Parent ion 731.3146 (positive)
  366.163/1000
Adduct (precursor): [2M+H]+. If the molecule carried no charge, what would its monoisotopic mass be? 365.1540. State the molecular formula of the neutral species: C21H20FN3O2. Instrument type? Bruker timsTOF Pro 2. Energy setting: 20 eV. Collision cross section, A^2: 265.0.
